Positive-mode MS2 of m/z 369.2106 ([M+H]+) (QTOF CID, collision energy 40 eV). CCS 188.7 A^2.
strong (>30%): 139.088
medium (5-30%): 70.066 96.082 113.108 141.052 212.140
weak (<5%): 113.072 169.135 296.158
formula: C18H26F2N4O2
smiles: C(C(=O)N(C)C)N1CCC(NC(=O)NC(C)c2ccc(F)c(F)c2)CC1
